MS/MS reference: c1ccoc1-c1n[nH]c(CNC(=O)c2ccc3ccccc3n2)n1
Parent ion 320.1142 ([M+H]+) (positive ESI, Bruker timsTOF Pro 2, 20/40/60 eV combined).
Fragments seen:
strong (>30%): 128.0503 [C9H6N+] 148.0511 [C7H6N3O+] 320.1153 [C17H14N5O2+]
medium (5-30%): 94.0296 101.0392 155.0610 [C10H7N2+] 173.0716 [C10H9N2O+] 302.1047 [C17H12N5O+]
weak (<5%): 77.0395 [C6H5+] 146.0606 156.0451 [C10H6NO+]
Ion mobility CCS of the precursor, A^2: 178.0
